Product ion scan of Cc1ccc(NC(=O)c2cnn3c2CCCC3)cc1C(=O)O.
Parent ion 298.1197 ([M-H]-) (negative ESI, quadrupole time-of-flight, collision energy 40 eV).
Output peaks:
93.046 12
104.038 4
106.066 20
119.062 49
121.078 100
150.054 3
164.081 3
